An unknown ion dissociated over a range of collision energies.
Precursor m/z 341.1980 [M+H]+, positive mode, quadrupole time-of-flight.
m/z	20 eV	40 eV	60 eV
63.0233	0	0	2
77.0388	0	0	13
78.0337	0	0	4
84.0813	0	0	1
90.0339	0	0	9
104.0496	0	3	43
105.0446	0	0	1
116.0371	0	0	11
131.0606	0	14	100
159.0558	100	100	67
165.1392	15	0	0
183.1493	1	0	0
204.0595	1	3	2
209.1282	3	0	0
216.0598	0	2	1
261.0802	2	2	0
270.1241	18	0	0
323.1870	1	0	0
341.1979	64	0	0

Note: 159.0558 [C9H7N2O+] is the top peak at low CE, replaced by 131.0606 [C8H7N2+] once the energy is high.
fragments: 270.1241 C15H16N3O2+, 165.1392 C10H17N2+, 159.0558 C9H7N2O+, 131.0606 C8H7N2+, 116.0371 C7H4N2+, 104.0496 C7H6N+, 77.0388 C6H5+
formula: C19H24N4O2
smiles: Cc1n[nH]c2ccc(C(=O)N3CCCC(C(=O)NCC4CC4)C3)cc12
